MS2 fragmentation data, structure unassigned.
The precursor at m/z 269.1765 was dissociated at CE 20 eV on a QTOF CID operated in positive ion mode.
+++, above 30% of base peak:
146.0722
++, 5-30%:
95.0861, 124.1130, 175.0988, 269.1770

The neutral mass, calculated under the [M+H]+ assumption, is 269.1765 - 1.0073 = 268.1692 Da.
Candidate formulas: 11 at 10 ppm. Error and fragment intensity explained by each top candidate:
C16H20N4 +1.6 ppm, 100%
C13H21FN4O -2.7 ppm, 20%
C15H25ClN2 -5.2 ppm, 20%
Fragment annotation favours C16H20N4, with a +1.6 ppm error and RDBE of 9.
Formulas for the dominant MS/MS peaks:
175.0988 C9H11N4+, loss of C7H10
146.0722 C8H8N3+, loss of C8H13N
124.1130 C8H14N+, loss of C8H7N3
95.0861 C7H11+, loss of C9H10N4
Fragment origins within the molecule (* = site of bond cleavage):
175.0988 *NCc1nncn1-c1ccccc1
146.0722 *c1nncn1-c1ccccc1
124.1130 *CNC1CCC12CCC2
95.0861 *C1CCC12CCC2
Identified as N-[(4-phenyl-4H-1,2,4-triazol-3-yl)methyl]spiro[3.3]heptan-1-amine (C16H20N4); SMILES: C1(NCc2nncn2-c2ccccc2)CCC12CCC2
